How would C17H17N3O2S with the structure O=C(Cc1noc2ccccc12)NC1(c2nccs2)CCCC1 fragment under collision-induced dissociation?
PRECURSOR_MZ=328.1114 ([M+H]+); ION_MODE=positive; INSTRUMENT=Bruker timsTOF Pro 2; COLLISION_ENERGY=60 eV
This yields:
86.0062 999
152.0532 933
124.0219 272
98.0062 219
150.0378 168
123.0139 148
137.0294 147
136.0221 133
132.0447 109
104.0497 89
118.0653 83
77.0391 54
119.0722 44
160.0398 38
102.0340 36
91.0552 29
105.0337 27
133.0285 26
84.0813 21
67.0549 20
CCS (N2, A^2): 173.2
